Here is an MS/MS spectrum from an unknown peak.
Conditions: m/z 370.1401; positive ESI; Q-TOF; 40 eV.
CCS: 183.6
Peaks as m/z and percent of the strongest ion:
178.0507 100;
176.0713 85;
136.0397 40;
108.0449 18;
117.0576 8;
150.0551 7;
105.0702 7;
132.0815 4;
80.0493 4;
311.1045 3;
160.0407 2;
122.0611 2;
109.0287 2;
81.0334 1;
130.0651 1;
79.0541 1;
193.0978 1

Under [M+H]+, neutral M equals 370.1401 - 1.0073 = 369.1328 Da.
The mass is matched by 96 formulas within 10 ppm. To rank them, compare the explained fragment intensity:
C12H19N9O3S -0.9 ppm, 100%
C19H19N3O5 +1.0 ppm, 100%
C16H20FN3O6 -2.1 ppm, 100%
C14H20ClN7O3 +3.3 ppm, 100%
Result: C19H19N3O5 (+1.0 ppm, RDBE 12). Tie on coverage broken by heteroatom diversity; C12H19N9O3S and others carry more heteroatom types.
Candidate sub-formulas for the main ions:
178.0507 C9H8NO3+, loss of C10H12N2O2
176.0713 C10H10NO2+, loss of C9H10N2O3
136.0397 C7H6NO2+, loss of C12H14N2O3
117.0576 C8H7N+, loss of C11H13N2O5
108.0449 C6H6NO+, loss of C13H14N2O4
The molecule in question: 5-acetamido-2-hydroxy-N-{[3-(2-oxo-1,3-oxazolidin-3-yl)phenyl]methyl}benzamide (C19H19N3O5), SMILES C(C)(=O)Nc1ccc(O)c(C(=O)NCc2cccc(N3CCOC3=O)c2)c1.
